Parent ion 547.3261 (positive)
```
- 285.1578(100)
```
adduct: [2M+Na]+
neutral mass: 262.1681
formula: C15H22N2O2
instrument: Bruker timsTOF Pro 2
collision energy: stepped 20/40/60 eV
ccs: 238.8
